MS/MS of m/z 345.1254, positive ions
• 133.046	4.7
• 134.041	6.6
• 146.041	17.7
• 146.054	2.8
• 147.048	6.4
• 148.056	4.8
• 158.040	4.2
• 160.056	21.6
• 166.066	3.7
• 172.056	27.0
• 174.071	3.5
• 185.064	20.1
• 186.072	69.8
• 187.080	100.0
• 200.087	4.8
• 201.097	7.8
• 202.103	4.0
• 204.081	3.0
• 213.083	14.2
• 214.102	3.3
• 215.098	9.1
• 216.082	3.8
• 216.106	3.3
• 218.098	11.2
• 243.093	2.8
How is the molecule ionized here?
[M+H]+
If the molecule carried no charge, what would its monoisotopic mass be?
344.1172
Which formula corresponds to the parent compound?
C18H17FN2O4
Which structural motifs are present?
carboxylic acid; amide; benzene ring; pyridine; morpholine; aryl fluoride
SMILES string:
O=C(O)C1CN(C(=O)c2cc(C3CC3)nc3ccc(F)cc23)CCO1
MS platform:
Bruker timsTOF Pro 2
CE:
60 eV
